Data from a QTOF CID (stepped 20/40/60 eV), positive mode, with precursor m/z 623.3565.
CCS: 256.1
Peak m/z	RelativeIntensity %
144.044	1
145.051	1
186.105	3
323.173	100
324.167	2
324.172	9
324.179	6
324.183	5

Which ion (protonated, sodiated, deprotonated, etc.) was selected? [2M+Na]+
Identify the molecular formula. C18H24N2O2
Note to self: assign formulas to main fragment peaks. 323.173 C18H24N2NaO2+
Library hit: [1-(1H-indole-6-carbonyl)-2-(2-methylpropyl)pyrrolidin-2-yl]methanol
Give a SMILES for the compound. CC(C)CC1(CO)CCCN1C(=O)c1ccc2cc[nH]c2c1
